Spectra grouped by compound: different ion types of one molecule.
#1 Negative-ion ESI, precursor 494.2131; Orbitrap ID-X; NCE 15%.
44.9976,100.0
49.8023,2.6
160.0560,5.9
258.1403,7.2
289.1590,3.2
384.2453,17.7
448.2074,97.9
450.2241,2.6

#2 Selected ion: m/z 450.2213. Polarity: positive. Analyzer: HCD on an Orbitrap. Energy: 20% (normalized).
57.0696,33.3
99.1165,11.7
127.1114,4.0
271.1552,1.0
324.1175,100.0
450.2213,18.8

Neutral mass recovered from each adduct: 449.2149 from 494.2131 as [M+HCOO]-; 449.2140 from 450.2213 as [M+H]+.
- Proposed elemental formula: C23H32FN3O3S
- Assigned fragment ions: from the [M+HCOO]- precursor, 448.2074 C23H31FN3O3S-, 384.2453 C23H31FN3O-, 258.1403 C15H17FN3-
- What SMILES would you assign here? CCCC(CCC)C(=O)N1CCCN(C2=NS(=O)(=O)C(c3ccc(F)cc3)=C2C)CC1
- State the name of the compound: 1-{4-[5-(4-FLUOROPHENYL)-4-METHYL-1,1-DIOXIDO-3-ISOTHIAZOLYL]-1,4-DIAZEPAN-1-YL}-2-PROPYL-1-PENTANONE
